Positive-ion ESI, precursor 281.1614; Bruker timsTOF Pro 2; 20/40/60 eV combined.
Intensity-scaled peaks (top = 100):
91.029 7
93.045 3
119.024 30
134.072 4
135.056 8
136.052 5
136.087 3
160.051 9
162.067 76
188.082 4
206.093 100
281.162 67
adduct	[M+H]+
formula	C13H20N4O3
rdbe	6
name	3-(2-hydroxypropyl)-1-[6-(morpholin-4-yl)pyridin-3-yl]urea
smiles	CC(O)CNC(=O)Nc1ccc(N2CCOCC2)nc1
